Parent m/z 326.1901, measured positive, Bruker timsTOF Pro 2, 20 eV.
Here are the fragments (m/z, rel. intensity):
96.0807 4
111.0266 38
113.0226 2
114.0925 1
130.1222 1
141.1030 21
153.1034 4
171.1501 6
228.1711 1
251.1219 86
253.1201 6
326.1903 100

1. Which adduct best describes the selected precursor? [M+H]+
2. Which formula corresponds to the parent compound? C16H27N3O2S
3. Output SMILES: Cc1ccc(CNC(=O)CN2CCC(N(C)CCO)C2C)s1
